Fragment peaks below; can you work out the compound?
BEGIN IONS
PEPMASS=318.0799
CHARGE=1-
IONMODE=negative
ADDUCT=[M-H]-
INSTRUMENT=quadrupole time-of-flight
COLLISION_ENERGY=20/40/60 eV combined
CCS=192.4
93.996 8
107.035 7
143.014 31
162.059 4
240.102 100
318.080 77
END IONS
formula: C11H18ClN5O2S
smiles: CS(=O)(=O)NC1CCCC1CNc1ncnc(N)c1Cl
name: N-(2-{[(6-amino-5-chloropyrimidin-4-yl)amino]methyl}cyclopentyl)methanesulfonamide
